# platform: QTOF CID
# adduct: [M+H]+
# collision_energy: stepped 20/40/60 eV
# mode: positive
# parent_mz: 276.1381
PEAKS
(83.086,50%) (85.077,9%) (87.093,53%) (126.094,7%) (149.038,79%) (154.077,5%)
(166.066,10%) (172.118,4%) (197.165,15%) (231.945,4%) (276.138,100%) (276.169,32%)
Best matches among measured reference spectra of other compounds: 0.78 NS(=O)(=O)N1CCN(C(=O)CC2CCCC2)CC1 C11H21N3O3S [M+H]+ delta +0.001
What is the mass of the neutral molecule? 275.1304
Formula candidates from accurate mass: C11H21N3O3S (+1.7 ppm), C11H19ClFN5 (-1.7 ppm), C7H20F2N5O2P (-5.2 ppm), C8H19F2N3O5 (+5.6 ppm), C11H21F4NS (-8.2 ppm); 18 CHNOPSFCl formulas within 10 ppm
Which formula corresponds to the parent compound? C11H21N3O3S
Annotated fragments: 197.165 C11H21N2O+; 166.066 C4H12N3O2S+; 149.038 C4H9N2O2S+; 87.093 C4H11N2+; 85.077 C4H9N2+; 83.086 C6H11+
2D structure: CC(C)(C(=O)N1CCN(S(N)(=O)=O)CC1)C1CC1
Name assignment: 4-(2-cyclopropyl-2-methylpropanoyl)piperazine-1-sulfonamide
